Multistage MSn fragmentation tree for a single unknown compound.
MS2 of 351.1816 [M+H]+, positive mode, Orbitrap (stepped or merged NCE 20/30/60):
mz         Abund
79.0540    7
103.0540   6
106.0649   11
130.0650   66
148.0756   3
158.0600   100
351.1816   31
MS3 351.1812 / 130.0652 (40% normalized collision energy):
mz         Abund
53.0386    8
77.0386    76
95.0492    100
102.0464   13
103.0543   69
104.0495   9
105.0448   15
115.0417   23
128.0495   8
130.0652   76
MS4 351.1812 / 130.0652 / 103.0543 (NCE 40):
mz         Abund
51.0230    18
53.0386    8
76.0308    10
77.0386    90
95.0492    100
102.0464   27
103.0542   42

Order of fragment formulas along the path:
C20H23N4O2+, minus C11H15N3O2 gives C9H8N+, minus CHN gives C8H7+
Q: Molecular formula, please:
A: C20H22N4O2
Q: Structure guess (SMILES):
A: Cc1cc2ccc(C(=O)NCc3cccc(N4CCOCC4)n3)cn2c1
